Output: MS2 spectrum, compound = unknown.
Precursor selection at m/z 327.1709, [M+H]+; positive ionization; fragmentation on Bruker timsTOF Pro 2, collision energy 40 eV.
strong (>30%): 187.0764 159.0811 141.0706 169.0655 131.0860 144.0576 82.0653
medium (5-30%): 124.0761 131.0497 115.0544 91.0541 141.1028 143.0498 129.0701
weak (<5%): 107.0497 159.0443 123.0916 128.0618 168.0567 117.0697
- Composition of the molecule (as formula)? C19H22N2O3
- 2D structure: Cc1noc(C)c1CCNC(=O)C1CC12CCOc1ccccc12
